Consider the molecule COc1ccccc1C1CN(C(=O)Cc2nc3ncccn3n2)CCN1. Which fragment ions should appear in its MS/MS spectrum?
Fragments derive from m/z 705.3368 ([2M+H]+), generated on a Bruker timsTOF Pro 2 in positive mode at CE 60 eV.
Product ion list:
mz,intensity,formula
353.1725,31,C18H21N6O2+
335.1606,20,C18H19N6O+
204.0888,100,C9H10N5O+
203.1049,3,C9H11N6+
193.1342,33,C11H17N2O+
161.0463,20,C7H5N4O+
160.0618,4,C7H6N5+
150.0908,4,C9H12NO+
